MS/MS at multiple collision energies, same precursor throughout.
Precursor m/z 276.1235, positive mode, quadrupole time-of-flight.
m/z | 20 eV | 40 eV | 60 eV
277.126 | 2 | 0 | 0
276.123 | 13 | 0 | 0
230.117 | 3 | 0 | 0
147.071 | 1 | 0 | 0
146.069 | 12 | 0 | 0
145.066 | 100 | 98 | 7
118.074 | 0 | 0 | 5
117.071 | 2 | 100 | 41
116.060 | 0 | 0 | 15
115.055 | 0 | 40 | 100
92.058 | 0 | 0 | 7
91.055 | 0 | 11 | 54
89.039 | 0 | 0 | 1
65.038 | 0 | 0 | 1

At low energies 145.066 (C10H9O+) dominates the spectrum; 115.055 (C9H7+) does so at high energies.
State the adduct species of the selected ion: [M+H]+. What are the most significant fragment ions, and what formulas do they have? 145.066 C10H9O+; 117.071 C9H9+; 115.055 C9H7+; 91.055 C7H7+. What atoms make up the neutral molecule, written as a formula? C15H17NO4. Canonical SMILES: O=C(O)C1CN(C(=O)c2cccc3c2CCC3)CCO1. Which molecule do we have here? 4-(2,3-dihydro-1H-indene-4-carbonyl)morpholine-2-carboxylic acid.
